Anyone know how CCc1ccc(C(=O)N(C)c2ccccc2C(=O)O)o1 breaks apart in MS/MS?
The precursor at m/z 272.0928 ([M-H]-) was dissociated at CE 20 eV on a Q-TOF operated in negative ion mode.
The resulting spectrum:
[139.040,61] [158.060,266] [171.082,135] [172.077,151] [184.041,102] [210.092,499] [213.080,1000] [228.104,687]
Collision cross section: 165.9
